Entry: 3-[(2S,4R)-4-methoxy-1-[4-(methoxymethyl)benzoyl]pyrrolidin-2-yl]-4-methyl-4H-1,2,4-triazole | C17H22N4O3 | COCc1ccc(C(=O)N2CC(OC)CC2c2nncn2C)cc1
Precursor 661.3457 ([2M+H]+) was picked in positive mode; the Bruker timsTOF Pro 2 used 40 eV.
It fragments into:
# >30%
331.1765
# 5-30%
149.0605 / 232.1088 / 248.1286 / 299.1506
CCS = 251.0
